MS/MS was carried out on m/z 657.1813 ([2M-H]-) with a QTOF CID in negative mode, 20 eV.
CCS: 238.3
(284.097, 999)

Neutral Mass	329.0933
Formula	C14H19NO6S
Fragments	284.097 C13H18NO4S-
Rdbe	6
Name	2-(4-{[(1,4-dioxan-2-yl)methyl](methyl)sulfamoyl}phenyl)acetic acid
Smiles	CN(CC1COCCO1)S(=O)(=O)c1ccc(CC(=O)O)cc1
